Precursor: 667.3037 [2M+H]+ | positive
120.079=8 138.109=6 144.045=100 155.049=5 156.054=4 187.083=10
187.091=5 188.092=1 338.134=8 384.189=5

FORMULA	C20H19N3O2
FRAGMENTS	155.049 C11H7O+; 144.045 C9H6NO+; 120.079 C8H10N+
RDBE	13
GROUPS	amide; lactam; nitrile; benzene ring; piperazine
SMILES	Cc1ccccc1C1C(=O)NCCN1C(=O)c1cccc(CC#N)c1
INSTRUMENT	Bruker timsTOF Pro 2
COLLISION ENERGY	60 eV
CCS	258.2
